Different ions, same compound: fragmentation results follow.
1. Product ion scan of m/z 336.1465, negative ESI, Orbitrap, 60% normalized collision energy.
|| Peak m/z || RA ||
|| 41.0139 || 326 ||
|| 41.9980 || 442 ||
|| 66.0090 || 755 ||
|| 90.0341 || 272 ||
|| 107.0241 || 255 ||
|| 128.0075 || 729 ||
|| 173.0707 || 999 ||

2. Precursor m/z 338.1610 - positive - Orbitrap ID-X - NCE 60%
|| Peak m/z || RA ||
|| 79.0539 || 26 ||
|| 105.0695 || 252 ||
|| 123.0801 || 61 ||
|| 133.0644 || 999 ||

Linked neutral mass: 337.1538 from 336.1465 as [M-H]-; 337.1537 from 338.1610 as [M+H]+
Determine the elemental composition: C18H19N5O2. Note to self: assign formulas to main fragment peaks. from the [M+H]+ precursor, 133.0644 C9H9O+, 105.0695 C8H9+. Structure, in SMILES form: Cc1ccc(C(=O)N2CC(Oc3cc(C)nc4ncnn34)C2)c(C)c1. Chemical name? 1-(2,4-dimethylbenzoyl)-3-({5-methyl-[1,2,4]triazolo[1,5-a]pyrimidin-7-yl}oxy)azetidine.
